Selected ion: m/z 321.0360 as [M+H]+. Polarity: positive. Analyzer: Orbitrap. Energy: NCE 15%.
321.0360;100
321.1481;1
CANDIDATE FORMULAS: C14H12N2O3S2 (-0.7 ppm), C19H6F2O3 (+0.7 ppm), C12H14FO5PS (+1.1 ppm), C9H19Cl2N2O2PS (+1.7 ppm), C14H6F6O2 (+4.8 ppm); 48 CHNOPSFCl formulas within 5 ppm
FORMULA: C14H12N2O3S2
